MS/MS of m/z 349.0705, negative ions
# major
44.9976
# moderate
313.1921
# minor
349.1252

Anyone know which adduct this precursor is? [M+HCOO]-. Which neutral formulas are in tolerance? C14H13ClN4O2 (-1.3 ppm), C8H13F4N4O2P (+3.5 ppm), C10H19F2O4PS (+4.4 ppm); 35 CHNOPSFCl formulas within 5 ppm. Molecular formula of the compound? C14H13ClN4O2. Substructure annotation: methoxy; benzene ring; furan; aryl chloride. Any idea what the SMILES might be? COc1ccc(-c2ccc(CNn3cnnc3)o2)cc1Cl. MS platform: Orbitrap ID-X. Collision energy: 20% (normalized).
